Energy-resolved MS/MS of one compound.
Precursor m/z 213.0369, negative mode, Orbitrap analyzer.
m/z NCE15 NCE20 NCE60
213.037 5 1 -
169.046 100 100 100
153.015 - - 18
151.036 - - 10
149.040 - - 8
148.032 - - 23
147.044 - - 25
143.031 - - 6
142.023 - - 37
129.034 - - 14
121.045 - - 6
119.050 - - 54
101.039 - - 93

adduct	[M-H]-
fragments	169.046 C9H7F2O-; 153.015 C8H3F2O-; 151.036 C9H5F2-; 148.032 C9H5FO-; 147.044 C9H7O2-; 129.034 C9H5O-; 119.050 C8H7O-
formula	C10H8F2O3
smiles	C1Oc2c(F)cc(F)cc2CC1C(=O)O
name	6,8-difluoro-3,4-dihydro-2H-1-benzopyran-3-carboxylic acid
